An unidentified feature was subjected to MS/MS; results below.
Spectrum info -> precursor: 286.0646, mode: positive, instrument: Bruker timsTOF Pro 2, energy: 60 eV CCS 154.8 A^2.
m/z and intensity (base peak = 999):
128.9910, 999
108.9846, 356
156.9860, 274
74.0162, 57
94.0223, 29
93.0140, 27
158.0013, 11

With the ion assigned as [M+H]+, the free molecule has mass 286.0646 - 1.0073 = 285.0573.
Accurate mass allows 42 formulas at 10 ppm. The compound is C13H13ClFNO3 (+1.8 ppm, 7 rings plus double bonds).
Breaking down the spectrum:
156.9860 C7H3ClFO+, loss of C6H11NO2
128.9910 C6H3ClF+, loss of C7H11NO3
Substructure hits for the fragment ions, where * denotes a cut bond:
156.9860 *C(=O)c1cccc(F)c1Cl
128.9910 *c1cccc(F)c1Cl
Compound: (2R)-1-(2-chloro-3-fluorobenzoyl)piperidine-2-carboxylic acid. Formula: C13H13ClFNO3. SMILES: O=C(O)C1CCCCN1C(=O)c1cccc(F)c1Cl.
